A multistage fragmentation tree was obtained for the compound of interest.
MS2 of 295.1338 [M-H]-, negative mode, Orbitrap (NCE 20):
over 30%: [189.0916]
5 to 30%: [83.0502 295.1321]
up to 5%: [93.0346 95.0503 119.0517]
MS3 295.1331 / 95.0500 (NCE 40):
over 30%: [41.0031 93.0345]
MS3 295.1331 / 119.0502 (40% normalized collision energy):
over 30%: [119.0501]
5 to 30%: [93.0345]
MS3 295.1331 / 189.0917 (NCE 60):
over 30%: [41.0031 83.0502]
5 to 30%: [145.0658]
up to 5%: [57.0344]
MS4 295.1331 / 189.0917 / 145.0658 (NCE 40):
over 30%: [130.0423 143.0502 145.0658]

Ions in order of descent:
C19H19O3-, minus C13H12O2 gives C6H7O-
C19H19O3-, minus C11H12O2 gives C8H7O-
C19H19O3-, minus C7H6O gives C12H13O2-, minus C2H4O gives C10H9O-
formula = C19H20O3
np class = Shikimates and Phenylpropanoids > Diarylheptanoids > Linear diarylheptanoids
smiles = O=C(C=CCCc1ccc(O)cc1)CCc1ccc(O)cc1
name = Platyphyllenone
main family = Betulaceae
